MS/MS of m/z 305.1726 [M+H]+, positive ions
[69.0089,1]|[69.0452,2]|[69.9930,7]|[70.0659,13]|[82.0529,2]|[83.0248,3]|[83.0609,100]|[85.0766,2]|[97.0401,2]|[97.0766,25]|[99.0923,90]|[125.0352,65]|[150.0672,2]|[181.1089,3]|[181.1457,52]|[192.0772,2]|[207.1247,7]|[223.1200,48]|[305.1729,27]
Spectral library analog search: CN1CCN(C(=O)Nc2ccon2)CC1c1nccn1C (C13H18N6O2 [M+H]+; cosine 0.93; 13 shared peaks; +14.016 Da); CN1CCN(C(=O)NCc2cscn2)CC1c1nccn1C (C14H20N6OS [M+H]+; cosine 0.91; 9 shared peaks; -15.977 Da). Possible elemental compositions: C16H23F3O2 (+1.0 ppm), C14H20N6O2 (+1.8 ppm), C19H25FS (-2.6 ppm), C13H24N2O6 (+6.2 ppm); 23 CHNOPSFCl formulas within 10 ppm. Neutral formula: C14H20N6O2. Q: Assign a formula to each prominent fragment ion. 223.1200 C10H15N4O2+; 181.1457 C9H17N4+; 125.0352 C5H5N2O2+; 99.0923 C5H11N2+; 83.0609 C4H7N2+. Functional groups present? tertiary amine; urea; piperazine; imidazole. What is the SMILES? C1C(c2nccn2C)N(C)CCN1C(=O)Nc1cc(C)on1. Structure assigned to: 4-methyl-N-(5-methyl-1,2-oxazol-3-yl)-3-(1-methyl-1H-imidazol-2-yl)piperazine-1-carboxamide. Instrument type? Bruker timsTOF Pro 2. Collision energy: 20/40/60 eV combined. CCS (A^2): 167.1.
